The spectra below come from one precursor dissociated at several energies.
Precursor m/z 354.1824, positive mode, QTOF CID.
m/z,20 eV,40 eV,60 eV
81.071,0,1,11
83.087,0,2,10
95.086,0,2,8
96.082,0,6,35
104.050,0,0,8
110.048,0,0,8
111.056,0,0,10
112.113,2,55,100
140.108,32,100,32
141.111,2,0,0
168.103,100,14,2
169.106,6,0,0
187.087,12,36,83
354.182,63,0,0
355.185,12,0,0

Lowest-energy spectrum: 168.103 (C9H14NO2+) on top. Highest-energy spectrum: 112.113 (C7H14N+) on top.
How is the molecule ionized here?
[M+H]+
Which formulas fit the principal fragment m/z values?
187.087 C11H11N2O+, 168.103 C9H14NO2+, 140.108 C8H14NO+, 112.113 C7H14N+, 111.056 C5H7N2O+, 96.082 C6H10N+, 81.071 C6H9+
Anyone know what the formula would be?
C20H23N3O3
SMILES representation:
O=C(CN1CCCCCCC1=O)Nc1cnccc1Oc1ccccc1
